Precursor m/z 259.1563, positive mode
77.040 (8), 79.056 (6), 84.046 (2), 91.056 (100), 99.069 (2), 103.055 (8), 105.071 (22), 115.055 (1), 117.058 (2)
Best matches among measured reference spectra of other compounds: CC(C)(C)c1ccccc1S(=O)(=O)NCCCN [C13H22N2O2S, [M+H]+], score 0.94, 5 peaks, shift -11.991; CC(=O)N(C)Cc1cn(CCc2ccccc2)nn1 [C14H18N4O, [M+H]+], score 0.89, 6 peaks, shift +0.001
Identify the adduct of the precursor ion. [M+H]+
Formulas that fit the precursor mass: C14H18N4O (+3.7 ppm), C9H18F4N4 (+8.8 ppm), C13H22O5 (+8.9 ppm); 11 CHNOPSFCl formulas within 10 ppm
Give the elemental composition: C14H18N4O
Give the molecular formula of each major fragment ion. 105.071 C8H9+; 103.055 C8H7+; 91.056 C7H7+; 79.056 C6H7+; 77.040 C6H5+
Inferred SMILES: C(=O)(CCc1ccccc1)NC(C)Cn1cncn1
Which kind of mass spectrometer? Bruker timsTOF Pro 2
Collision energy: 60 eV
CCS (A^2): 153.8
